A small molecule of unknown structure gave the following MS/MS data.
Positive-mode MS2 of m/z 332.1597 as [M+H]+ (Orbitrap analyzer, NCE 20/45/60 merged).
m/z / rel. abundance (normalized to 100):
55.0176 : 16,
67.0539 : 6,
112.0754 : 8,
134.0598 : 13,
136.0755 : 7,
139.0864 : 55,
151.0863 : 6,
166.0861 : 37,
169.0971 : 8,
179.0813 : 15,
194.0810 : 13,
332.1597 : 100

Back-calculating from [M+H]+, 332.1597 - 1.0073 yields a neutral mass of 331.1524 Da.
We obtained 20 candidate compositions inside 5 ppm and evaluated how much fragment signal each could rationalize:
C12H22ClN7O2 +0.2 ppm, 100%
C11H22N7O3P +0.8 ppm, 100%
C10H18FN9O3 +2.3 ppm, 100%
C17H21N3O4 -2.4 ppm, 100%
C10H21N9O2S -4.4 ppm, 93%
Coverage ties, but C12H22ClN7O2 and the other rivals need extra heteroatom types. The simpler C17H21N3O4 is right (-2.4 ppm; RDBE 9).
Fragments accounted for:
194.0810 C10H12NO3+, loss of C7H10N2O
179.0813 C9H11N2O2+, loss of C8H11NO2
166.0861 C9H12NO2+, loss of C8H10N2O2
139.0864 C7H11N2O+, loss of C10H11NO3
134.0598 C8H8NO+, loss of C9H14N2O3
The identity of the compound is COc1cc(NC(=O)Cn2cnc(C(C)C)cc2=O)cc(OC)c1, formula C17H21N3O4.
